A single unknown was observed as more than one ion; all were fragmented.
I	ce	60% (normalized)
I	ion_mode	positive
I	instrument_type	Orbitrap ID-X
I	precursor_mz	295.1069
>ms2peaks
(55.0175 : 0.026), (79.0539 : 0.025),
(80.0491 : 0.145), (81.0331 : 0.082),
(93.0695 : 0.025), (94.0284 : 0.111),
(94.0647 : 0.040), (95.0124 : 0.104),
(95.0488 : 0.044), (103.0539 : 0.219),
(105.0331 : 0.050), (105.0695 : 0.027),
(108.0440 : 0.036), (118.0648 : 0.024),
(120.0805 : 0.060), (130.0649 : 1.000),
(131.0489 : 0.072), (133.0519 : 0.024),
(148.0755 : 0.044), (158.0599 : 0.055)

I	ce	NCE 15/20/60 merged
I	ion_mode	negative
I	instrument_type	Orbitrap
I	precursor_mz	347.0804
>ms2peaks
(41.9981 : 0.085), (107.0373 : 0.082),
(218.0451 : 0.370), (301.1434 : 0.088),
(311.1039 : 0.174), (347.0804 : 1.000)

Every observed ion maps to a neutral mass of 312.1102 from 295.1069 as [M+H-H2O]+; 312.1110 from 347.0804 as [M+Cl]-.
Question: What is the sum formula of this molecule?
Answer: C17H16N2O4
Question: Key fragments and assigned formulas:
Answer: from the [M+H-H2O]+ precursor, 130.0649 C9H8N+; 103.0539 C8H7+; 95.0124 C5H3O2+; 94.0284 C5H4NO+; 80.0491 C5H6N+
Question: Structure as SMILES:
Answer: O=C(NCC(O)c1ccc(-c2ccco2)o1)Nc1ccccc1
